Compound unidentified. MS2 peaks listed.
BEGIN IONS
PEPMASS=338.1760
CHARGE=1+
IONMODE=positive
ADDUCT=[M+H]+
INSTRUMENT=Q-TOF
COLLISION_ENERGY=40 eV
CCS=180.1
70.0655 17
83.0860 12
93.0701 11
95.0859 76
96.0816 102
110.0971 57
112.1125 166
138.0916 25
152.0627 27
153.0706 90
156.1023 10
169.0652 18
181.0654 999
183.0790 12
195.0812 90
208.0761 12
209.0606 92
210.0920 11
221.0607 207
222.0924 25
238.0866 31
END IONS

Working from [M+H]+: M = 338.1760 - 1.0073 = 337.1687 Da.
Got 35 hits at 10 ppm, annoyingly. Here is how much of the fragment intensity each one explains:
C12H25FN5O3P +2.4 ppm, 47%
C21H23NO3 +2.8 ppm, 98%
C11H21F2N7O3 +3.9 ppm, 98%
Fragment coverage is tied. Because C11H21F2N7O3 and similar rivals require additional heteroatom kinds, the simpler C21H23NO3 is chosen (+2.8 ppm; RDBE 11).
Identify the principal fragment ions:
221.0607 C15H9O2+, loss of C6H15NO
209.0606 C14H9O2+, loss of C7H15NO
181.0654 C13H9O+, loss of C8H15NO2
153.0706 C12H9+, loss of C9H15NO3
112.1125 C7H14N+, loss of C14H10O3
96.0816 C6H10N+, loss of C15H14O3
95.0859 C7H11+, loss of C14H13NO3
Fragmentation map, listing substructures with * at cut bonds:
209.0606 *C(=O)Cc1cc2c(ccc3ccccc32)o1
181.0654 *Cc1cc2c(ccc3ccccc32)o1
112.1125 *N1CCC(*)(CC)CC1
Identified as CCC1(O)CCN(C(=O)Cc2cc3c(ccc4ccccc43)o2)CC1 (molecular formula C21H23NO3).
